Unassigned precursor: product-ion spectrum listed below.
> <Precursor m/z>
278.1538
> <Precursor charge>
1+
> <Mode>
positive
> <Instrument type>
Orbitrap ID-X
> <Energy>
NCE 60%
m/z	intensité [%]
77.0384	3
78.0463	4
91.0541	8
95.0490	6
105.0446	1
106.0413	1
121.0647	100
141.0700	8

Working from [M+H]+: M = 278.1538 - 1.0073 = 277.1465 Da.
5 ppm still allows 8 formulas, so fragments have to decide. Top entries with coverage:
C19H19NO -0.5 ppm, 99%
C9H17F2N7O +0.9 ppm, 99%
C16H20FNO2 -4.6 ppm, 99%
Fragment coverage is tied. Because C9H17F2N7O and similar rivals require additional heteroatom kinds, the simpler C19H19NO is chosen (-0.5 ppm; RDBE 11).
Interpreting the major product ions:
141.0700 C11H9+, loss of C8H11NO
121.0647 C8H9O+, loss of C11H11N; methoxybenzyl
95.0490 C6H7O+, loss of C13H13N
91.0541 C7H7+, loss of C12H13NO; benzyl/tropylium
78.0463 C6H6+, loss of C13H14NO
Cleaved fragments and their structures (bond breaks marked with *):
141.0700 *Cc1cccc2ccccc12
121.0647 *Cc1ccc(OC)cc1
95.0490 *Oc1ccc(*)cc1
91.0541 *Cc1ccc(*)cc1
Note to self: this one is COc1ccc(CNCc2cccc3ccccc23)cc1, C19H19NO.
